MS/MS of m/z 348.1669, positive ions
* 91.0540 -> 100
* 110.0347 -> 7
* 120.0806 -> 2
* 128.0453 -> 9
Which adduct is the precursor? [M+H]+. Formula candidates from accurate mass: C16H27ClFN3S (-0.6 ppm), C16H21N5O4 (+0.8 ppm), C10H27Cl2N7O2 (-2.0 ppm), C12H25F3N3O3P (+3.1 ppm), C17H22FN5S (+4.7 ppm); 26 CHNOPSFCl formulas within 5 ppm. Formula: C16H21N5O4. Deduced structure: O1C(CNCc2ccccc2)C(O)C(O)C1n1cnc(C(N)=O)c1N. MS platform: Orbitrap ID-X. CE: NCE 60.
